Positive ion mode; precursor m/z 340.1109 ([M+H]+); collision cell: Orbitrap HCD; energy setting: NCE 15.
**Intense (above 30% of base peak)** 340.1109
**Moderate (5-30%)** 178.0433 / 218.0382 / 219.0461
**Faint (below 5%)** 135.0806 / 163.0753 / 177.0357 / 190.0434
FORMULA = C18H17N3O2S
SMILES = C(Oc1ccc(C)cc1C)C(=O)Nc1ncc(-c2ccccn2)s1
